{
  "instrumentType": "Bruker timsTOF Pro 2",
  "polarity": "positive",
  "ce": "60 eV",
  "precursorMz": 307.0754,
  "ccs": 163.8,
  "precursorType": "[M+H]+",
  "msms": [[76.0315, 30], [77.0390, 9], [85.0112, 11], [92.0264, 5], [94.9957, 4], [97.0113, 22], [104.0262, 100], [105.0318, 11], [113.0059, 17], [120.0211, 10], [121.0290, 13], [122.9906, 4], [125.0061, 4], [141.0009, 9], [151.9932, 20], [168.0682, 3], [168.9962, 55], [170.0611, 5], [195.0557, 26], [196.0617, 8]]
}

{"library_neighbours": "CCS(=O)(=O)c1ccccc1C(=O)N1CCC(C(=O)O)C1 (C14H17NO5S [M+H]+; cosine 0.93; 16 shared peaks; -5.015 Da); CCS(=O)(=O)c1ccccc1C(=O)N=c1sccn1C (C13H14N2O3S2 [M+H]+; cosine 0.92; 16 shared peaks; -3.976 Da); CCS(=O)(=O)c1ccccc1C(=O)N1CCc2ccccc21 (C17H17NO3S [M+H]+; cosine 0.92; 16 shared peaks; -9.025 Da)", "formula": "C14H14N2O4S", "fragments": "195.0557 C12H7N2O+, 168.9962 C7H5O3S+, 104.0262 C7H4O+, 97.0113 C5H5S+, 76.0315 C6H4+", "rdbe": "9", "smiles": "CCS(=O)(=O)c1ccccc1C(=O)Nc1cnccc1O", "name": "2-(ethanesulfonyl)-N-(4-hydroxypyridin-3-yl)benzamide"}
